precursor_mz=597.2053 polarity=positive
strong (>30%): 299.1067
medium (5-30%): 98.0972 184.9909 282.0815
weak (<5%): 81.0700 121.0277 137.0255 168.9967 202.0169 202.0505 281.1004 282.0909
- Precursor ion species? [2M+H]+
- Give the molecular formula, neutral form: C13H18N2O4S
- What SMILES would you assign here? NC1CCCCC1NS(=O)(=O)c1ccc2c(c1)OCO2
- MS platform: Bruker timsTOF Pro 2
- Energy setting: 20/40/60 eV combined
- Collision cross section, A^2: 238.1
